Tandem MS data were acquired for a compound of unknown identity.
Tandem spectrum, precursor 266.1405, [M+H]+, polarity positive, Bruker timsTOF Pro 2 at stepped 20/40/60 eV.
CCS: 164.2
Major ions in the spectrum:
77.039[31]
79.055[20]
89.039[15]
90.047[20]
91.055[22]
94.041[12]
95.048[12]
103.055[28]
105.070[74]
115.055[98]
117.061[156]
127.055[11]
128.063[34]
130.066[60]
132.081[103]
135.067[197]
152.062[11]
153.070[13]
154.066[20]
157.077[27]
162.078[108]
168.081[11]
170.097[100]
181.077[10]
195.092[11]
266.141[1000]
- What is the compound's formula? C15H15N5
- Structure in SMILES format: Cc1nnc2ccc(N3CCc4ccccc4C3)nn12
